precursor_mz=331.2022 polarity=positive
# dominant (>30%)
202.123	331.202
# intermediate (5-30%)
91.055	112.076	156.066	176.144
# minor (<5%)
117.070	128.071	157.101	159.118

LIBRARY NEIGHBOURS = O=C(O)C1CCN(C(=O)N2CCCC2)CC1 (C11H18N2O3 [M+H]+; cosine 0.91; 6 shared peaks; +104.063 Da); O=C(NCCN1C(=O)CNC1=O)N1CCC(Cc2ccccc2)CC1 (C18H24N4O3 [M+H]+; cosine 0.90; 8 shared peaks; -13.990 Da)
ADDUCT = [M+H]+
CANDIDATE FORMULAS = C19H26N2O3 (+1.8 ppm), C17H28F2N2S (+2.4 ppm), C16H30ClF3O (+3.6 ppm), C12H23FN8O2 (+6.4 ppm); 26 CHNOPSFCl formulas within 10 ppm
FORMULA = C19H26N2O3
FRAGMENTS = 202.123 C13H16NO+, 176.144 C12H18N+, 156.066 C7H10NO3+, 112.076 C6H10NO+, 91.055 C7H7+
SMILES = O=C(O)C1CCN(C(=O)N2CCC(Cc3ccccc3)CC2)CC1
INSTRUMENT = Bruker timsTOF Pro 2
COLLISION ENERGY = 20 eV
CCS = 183.1
